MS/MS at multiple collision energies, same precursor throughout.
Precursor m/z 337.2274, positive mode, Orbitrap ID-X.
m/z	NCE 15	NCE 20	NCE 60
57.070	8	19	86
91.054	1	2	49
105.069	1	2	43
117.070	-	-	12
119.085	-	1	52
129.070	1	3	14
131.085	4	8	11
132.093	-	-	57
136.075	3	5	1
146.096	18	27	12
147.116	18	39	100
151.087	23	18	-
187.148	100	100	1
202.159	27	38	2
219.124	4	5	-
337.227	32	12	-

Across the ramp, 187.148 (C14H19+) is the base peak at the low end and 147.116 (C11H15+) at the high end.
adduct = [M+H]+
formula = C22H28N2O
smiles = CC(C=NNC(=O)Cc1ccccc1)Cc1ccc(C(C)(C)C)cc1
